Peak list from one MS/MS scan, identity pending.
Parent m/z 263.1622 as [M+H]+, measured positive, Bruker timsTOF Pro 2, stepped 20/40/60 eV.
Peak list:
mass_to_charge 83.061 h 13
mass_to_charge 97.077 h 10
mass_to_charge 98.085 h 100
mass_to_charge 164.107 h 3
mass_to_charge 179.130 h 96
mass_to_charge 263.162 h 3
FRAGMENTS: 179.130 C9H15N4+; 98.085 C5H10N2+; 97.077 C5H9N2+; 83.061 C4H7N2+
FORMULA: C12H18N6O
RDBE: 7
SMILES: Cc1noc(C2CN(Cc3cc[nH]n3)CCN2C)n1
